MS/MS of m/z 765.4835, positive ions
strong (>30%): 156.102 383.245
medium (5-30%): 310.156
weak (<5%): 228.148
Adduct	[2M+H]+
Formula	C22H30N4O2
Fragments	383.245 C22H31N4O2+; 310.156 C18H20N3O2+; 228.148 C14H18N3+; 156.102 C8H14NO2+
Groups	amide, benzene ring, piperidine, imidazole
Name	N,N-diethyl-4-oxo-4-[2-(4-phenyl-1H-imidazol-2-yl)piperidin-1-yl]butanamide
Smiles	CCN(CC)C(=O)CCC(=O)N1CCCCC1c1nc(-c2ccccc2)c[nH]1
Instrument	Bruker timsTOF Pro 2
Collision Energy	stepped 20/40/60 eV
Ccs	280.9
